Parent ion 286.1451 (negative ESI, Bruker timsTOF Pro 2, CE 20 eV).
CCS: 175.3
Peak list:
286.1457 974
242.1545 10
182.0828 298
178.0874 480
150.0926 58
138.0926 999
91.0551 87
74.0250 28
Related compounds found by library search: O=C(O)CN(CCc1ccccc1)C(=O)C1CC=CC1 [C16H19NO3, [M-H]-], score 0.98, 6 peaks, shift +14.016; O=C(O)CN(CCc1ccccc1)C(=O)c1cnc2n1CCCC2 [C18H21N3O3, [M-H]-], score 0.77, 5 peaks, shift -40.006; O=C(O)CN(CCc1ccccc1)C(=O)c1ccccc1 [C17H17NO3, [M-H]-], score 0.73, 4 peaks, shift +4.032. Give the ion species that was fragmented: [M-H]-. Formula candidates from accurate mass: C17H21NO3 (+0.8 ppm), C15H23F2NS (+1.6 ppm), C12H21F4NO2 (+5.3 ppm); 16 CHNOPSFCl formulas within 10 ppm. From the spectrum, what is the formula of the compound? C17H21NO3. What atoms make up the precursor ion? C17H20NO3-. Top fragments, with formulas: 182.0828 C9H12NO3-, 178.0874 C10H12NO2-, 138.0926 C8H12NO-. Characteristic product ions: 74.0250 = glycinate. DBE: 8. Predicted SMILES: O=C(O)CN(CCc1ccccc1)C(=O)C1CC=CCC1.
